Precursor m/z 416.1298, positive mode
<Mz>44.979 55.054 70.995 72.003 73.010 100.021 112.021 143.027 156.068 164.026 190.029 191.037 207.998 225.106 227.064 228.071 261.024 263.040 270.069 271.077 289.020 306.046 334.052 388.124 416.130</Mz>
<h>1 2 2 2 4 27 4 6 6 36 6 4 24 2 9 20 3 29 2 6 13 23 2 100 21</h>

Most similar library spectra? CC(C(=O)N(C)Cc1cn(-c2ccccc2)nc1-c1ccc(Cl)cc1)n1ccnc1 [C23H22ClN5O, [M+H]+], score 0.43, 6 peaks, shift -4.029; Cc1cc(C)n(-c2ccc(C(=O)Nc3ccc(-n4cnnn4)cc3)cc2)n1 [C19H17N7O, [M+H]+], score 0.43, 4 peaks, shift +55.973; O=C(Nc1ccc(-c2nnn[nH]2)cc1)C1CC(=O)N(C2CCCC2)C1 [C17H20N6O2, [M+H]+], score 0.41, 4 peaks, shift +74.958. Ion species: [M+H]+. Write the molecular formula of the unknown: C20H22ClN5OS. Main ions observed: 143.027 C5H7N2OS+, 100.021 C4H6NS+. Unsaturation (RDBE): 12. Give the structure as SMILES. Cc1nc(-c2nnn(-c3ccc(Cl)cc3)c2C)sc1C(=O)NC1CCCCC1. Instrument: Orbitrap ID-X. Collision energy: stepped or merged NCE 20/30/60.
